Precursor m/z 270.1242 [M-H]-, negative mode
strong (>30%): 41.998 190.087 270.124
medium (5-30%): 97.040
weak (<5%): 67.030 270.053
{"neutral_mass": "271.1321", "formula": "C15H17N3O2", "fragments": "190.087 C11H12NO2-, 67.030 C3H3N2-, 41.998 CNO-", "diagnostic_ions": "41.998 = cyanate", "rdbe": "9", "smiles": "CC1(C)COc2ccc(C(=O)NCc3ccn[nH]3)cc21", "instrument": "Orbitrap ID-X, MSn scans merged into one pseudo-MS2", "collision_energy": "NCE 20/30/40/60 merged"}
